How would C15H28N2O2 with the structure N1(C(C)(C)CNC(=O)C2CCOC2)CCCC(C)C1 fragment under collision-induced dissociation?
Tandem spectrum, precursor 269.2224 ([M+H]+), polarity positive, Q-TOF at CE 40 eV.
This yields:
69.035 -> I=2 C4H5O+; 71.050 -> I=13 C4H7O+; 72.081 -> I=100 C4H10N+; 83.086 -> I=5 C6H11+; 98.061 -> I=2 C5H8NO+; 99.045 -> I=35 C5H7O2+; 100.113 -> I=72 C6H14N+; 152.108 -> I=9 C9H14NO+; 170.118 -> I=28 C9H16NO2+
